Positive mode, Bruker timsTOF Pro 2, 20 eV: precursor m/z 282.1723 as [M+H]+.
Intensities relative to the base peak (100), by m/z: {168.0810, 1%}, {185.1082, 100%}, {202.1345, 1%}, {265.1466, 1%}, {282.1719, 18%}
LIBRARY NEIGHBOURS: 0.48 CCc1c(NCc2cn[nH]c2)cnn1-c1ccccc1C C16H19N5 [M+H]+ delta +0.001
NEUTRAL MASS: 281.1640
FORMULA: C16H19N5
FRAGMENTS: 185.1082 C12H13N2+
SMILES: c1cc(CNC2CCCN(c3ccccc3C#N)C2)n[nH]1
